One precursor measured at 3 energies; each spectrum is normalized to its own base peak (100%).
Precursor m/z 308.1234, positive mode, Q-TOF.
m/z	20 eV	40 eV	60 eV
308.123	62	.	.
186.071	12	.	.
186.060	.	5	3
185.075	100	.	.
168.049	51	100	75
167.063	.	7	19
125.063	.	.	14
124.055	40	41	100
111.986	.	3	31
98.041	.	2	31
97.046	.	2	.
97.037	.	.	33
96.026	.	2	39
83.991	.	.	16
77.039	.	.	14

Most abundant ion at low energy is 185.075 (C8H13N2OS+); at high energy it is 124.055 (C7H7FN+).
adduct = [M+H]+
formula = C15H18FN3OS
smiles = c1(C(C)(C)C)nc(C(=O)NC(C)c2cncc(F)c2)cs1
name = 2-tert-butyl-N-[1-(5-fluoropyridin-3-yl)ethyl]-1,3-thiazole-4-carboxamide
